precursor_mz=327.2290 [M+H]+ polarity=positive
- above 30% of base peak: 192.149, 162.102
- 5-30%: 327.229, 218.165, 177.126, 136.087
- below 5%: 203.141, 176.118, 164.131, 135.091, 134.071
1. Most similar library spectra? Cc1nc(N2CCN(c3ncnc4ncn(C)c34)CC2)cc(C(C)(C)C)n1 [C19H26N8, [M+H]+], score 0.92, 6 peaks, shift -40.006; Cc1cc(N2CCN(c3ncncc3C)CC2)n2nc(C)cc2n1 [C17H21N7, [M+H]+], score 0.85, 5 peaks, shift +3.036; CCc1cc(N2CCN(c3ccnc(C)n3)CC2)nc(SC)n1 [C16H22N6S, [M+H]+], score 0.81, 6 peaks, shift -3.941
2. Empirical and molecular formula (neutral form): C18H26N6
3. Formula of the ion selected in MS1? C18H27N6+
4. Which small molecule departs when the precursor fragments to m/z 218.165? C5H7N3
5. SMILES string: Cc1nc(N2CCN(c3ncncc3C)CC2)cc(C(C)(C)C)n1
6. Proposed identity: 4-tert-butyl-2-methyl-6-[4-(5-methylpyrimidin-4-yl)piperazin-1-yl]pyrimidine
7. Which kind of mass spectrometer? Orbitrap ID-X
8. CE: NCE 60%
